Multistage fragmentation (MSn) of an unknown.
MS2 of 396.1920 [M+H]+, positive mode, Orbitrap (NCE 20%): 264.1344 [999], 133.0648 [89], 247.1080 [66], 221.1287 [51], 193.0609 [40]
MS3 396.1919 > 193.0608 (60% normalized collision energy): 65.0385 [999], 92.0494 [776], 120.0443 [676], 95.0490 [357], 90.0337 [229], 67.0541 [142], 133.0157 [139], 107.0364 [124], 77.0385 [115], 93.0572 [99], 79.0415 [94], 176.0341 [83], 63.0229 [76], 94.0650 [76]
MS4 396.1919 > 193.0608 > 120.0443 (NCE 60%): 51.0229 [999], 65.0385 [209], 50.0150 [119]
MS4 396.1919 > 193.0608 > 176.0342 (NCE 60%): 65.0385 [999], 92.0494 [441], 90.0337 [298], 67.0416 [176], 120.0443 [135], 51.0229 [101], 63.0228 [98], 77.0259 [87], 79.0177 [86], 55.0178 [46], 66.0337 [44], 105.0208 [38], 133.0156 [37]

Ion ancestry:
C22H26N3O4+ -(C13H17NO)-> C9H9N2O3+ -(C2H3NO2)-> C7H6NO+
C22H26N3O4+ -(C13H17NO)-> C9H9N2O3+ -(H3N)-> C9H6NO3+
Formula: C22H25N3O4
Smiles: COc1ccc(C(=O)N2CCCC2)cc1NC(=O)NC1c2ccccc2CC1O
